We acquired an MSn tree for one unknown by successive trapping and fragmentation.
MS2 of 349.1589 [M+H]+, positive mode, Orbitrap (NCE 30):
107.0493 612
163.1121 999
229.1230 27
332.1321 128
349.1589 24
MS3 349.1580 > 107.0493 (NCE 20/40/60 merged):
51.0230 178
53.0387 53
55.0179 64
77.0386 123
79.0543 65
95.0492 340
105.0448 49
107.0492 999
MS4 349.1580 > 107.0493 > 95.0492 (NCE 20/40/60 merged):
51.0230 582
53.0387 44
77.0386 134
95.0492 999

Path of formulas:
C18H25N2O3S+ -(C11H18N2O2S)-> C7H7O+ -(C)-> C6H7O+
{"formula": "C18H24N2O3S", "smiles": "CCCCOc1ccc(CCC=C2SC(=O)N(CCN)C2=O)cc1"}
